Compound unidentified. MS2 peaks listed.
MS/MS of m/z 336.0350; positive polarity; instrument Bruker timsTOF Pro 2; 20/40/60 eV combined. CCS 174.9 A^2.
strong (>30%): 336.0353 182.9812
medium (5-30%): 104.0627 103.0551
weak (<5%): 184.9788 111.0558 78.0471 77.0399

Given [M+H]+, one obtains M = 336.0350 - 1.0073 = 335.0277 Da.
Elemental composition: C14H14BrN3O2, +2.3 ppm, RDBE 9.
The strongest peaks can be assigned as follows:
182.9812 C8H8Br+, loss of C6H7N3O2
111.0558 C5H7N2O+, loss of C9H8BrNO
104.0627 C8H8+, loss of C6H7BrN3O2
103.0551 C8H7+, loss of C6H8BrN3O2
77.0399 C6H5+, loss of C8H10BrN3O2; phenyl
Substructure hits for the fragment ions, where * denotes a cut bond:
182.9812 *Cc1cccc(C)c1Br
111.0558 *c1ccc(=O)n(C)n1
104.0627 *Cc1cccc(C)c1*
103.0551 *Cc1cccc(C)c1*
The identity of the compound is Cc1cccc(CNC(=O)c2ccc(=O)n(C)n2)c1Br, formula C14H14BrN3O2.
